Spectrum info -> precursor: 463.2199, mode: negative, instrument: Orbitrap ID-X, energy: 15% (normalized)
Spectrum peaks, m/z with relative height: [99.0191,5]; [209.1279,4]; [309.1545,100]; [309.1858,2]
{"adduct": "[M+HCOO]-", "formula": "C21H30N4O5", "groups": "amide; carbamate; benzene ring; pyrrolidine", "smiles": "CC(C)CC(NC(=O)C1CCCN1C(=O)OCc1ccccc1)C(=O)NCC(N)=O", "name": "Z-Pro-leu-gly-NH2"}
